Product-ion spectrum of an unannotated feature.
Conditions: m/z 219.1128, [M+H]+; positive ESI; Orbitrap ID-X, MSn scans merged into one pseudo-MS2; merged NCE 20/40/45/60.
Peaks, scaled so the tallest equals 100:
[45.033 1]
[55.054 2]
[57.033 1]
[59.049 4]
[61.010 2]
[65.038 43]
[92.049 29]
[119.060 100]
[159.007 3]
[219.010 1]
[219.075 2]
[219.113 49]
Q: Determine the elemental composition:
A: C12H14N2O2
Q: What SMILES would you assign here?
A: n1cn(C(C(=O)O)C(C)C)c2ccccc12
